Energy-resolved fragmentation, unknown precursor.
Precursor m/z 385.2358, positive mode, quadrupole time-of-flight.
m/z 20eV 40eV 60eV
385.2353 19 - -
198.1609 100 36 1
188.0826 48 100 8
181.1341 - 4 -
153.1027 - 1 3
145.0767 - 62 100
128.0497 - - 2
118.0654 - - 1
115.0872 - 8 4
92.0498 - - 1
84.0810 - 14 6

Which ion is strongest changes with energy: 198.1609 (C10H20N3O+) at the low end, 145.0767 (C9H9N2+) at the high end.
- Which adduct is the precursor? [M+H]+
- Main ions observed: 198.1609 C10H20N3O+; 188.0826 C10H10N3O+; 145.0767 C9H9N2+; 84.0810 C5H10N+
- Formula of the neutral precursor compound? C20H28N6O2
- Can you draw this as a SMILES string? CCN1CCN(C2CCN(C(=O)NCc3nc4ccccc4n3C)CC2)C1=O
